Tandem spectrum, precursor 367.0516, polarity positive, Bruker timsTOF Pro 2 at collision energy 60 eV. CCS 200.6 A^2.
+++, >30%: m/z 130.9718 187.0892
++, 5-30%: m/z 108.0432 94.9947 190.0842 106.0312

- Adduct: [M+H]+
- Formulas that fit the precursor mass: C16H15ClN2O4S (+0.6 ppm), C13H10N4O9 (-1.2 ppm), C17H16ClFN2S2 (+4.3 ppm); 173 CHNOPSFCl formulas within 10 ppm
- What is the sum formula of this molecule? C16H15ClN2O4S
- Putative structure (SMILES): CN(Cc1ccc(Cl)s1)C(=O)COc1cccc2c1NC(=O)CO2
